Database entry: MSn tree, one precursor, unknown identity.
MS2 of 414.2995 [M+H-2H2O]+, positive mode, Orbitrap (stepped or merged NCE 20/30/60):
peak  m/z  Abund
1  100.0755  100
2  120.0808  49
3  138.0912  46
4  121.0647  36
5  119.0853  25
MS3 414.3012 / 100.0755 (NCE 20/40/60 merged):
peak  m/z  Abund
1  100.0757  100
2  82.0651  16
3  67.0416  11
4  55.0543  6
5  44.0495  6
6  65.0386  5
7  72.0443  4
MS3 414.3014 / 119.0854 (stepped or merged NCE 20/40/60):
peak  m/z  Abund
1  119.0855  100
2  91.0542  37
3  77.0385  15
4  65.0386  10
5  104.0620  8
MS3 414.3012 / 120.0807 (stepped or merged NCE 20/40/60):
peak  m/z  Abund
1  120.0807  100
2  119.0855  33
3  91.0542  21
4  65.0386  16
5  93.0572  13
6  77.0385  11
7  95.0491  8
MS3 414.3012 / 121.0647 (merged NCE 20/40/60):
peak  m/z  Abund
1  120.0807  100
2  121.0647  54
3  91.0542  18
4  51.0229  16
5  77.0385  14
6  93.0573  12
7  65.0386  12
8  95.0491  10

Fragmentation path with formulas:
C26H40NO3+, minus C21H30O2 gives C5H10NO+
C26H40NO3+, minus C17H29NO3 gives C9H11+
C26H40NO3+, minus C18H30O3 gives C8H10N+
C26H40NO3+, minus C18H31NO2 gives C8H9O+
Assigned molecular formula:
C26H43NO5
What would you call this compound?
Glycodeoxycholic acid
Give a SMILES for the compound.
CC(CCC(=O)NCC(=O)O)C1CCC2C3CCC4CC(O)CCC4(C)C3CC(O)C12C
Where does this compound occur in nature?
Streptomyces nigra, Caenorhabditis elegans
